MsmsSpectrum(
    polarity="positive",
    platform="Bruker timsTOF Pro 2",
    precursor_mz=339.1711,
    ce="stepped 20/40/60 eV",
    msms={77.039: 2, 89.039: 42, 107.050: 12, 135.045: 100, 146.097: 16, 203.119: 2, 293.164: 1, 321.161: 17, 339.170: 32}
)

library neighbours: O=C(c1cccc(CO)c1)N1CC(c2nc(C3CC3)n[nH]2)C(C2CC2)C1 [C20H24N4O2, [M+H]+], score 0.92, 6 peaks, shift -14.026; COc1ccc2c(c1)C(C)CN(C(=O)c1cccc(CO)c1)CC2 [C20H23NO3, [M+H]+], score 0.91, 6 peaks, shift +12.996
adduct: [M+H]+
neutral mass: 338.1630
candidate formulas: C11H24FN6O3P (+2.0 ppm), C20H22N2O3 (+2.3 ppm), C18H24F2N2S (+2.9 ppm), C12H26N4O5S (+4.2 ppm), C25H22O (-9.6 ppm); 45 CHNOPSFCl formulas within 10 ppm
formula: C20H22N2O3
name: 3-(hydroxymethyl)-N-methyl-N-(2-oxo-1-phenylpiperidin-3-yl)benzamide
smiles: CN(C(=O)c1cccc(CO)c1)C1CCCN(c2ccccc2)C1=O
